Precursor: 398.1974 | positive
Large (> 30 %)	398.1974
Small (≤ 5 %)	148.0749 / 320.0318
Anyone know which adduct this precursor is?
[M+H]+
Proposed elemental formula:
C24H23N5O
Molecule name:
1-{5-[4-(2-methylphenyl)piperazine-1-carbonyl]pyridin-2-yl}-1H-1,3-benzodiazole
Inferred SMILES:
Cc1ccccc1N1CCN(C(=O)c2ccc(-n3cnc4ccccc43)nc2)CC1
Which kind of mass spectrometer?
Orbitrap ID-X
Collision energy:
20% (normalized)
